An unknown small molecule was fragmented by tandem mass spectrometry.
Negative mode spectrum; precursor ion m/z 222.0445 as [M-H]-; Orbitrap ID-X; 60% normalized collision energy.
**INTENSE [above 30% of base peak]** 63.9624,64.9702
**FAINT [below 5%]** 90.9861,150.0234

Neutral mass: 223.0514. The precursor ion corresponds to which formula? C7H12NO5S-. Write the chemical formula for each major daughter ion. 64.9702 HO2S-, 63.9624 O2S-. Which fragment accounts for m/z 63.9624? O2S-. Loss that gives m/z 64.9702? C7H11NO3. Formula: C7H13NO5S. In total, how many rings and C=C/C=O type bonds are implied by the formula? 2. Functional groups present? carboxylic acid; sulfonamide; morpholine. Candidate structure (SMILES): O=C(O)CCS(=O)(=O)N1CCOCC1.
